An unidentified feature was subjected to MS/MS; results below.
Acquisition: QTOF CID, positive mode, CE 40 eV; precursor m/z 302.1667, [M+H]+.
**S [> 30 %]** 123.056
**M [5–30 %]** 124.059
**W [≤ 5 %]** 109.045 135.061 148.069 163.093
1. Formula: C17H20FN3O
2. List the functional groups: amide, benzene ring, pyrazole, aryl fluoride
3. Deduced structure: Cc1nn(C)cc1C(=O)N1C(C)Cc2cc(F)ccc2C1C
4. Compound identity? 2-(1,3-dimethyl-1H-pyrazole-4-carbonyl)-6-fluoro-1,3-dimethyl-1,2,3,4-tetrahydroisoquinoline
